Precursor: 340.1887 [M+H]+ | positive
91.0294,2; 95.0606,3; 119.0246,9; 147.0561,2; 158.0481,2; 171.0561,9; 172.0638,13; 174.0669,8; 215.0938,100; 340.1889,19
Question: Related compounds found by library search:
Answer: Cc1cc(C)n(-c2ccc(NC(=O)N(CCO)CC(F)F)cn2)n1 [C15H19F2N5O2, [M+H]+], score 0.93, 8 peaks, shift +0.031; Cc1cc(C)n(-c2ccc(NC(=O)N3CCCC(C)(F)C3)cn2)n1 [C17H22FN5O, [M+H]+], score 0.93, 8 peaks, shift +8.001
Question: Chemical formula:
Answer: C17H21N7O
Question: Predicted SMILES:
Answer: Cc1cc(C)n(-c2ccc(NC(=O)N(C)Cc3cnn(C)c3)cn2)n1
Question: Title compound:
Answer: 1-[6-(3,5-dimethyl-1H-pyrazol-1-yl)pyridin-3-yl]-3-methyl-3-[(1-methyl-1H-pyrazol-4-yl)methyl]urea
Question: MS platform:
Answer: Bruker timsTOF Pro 2
Question: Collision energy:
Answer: stepped 20/40/60 eV
Question: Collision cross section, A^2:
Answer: 188.3
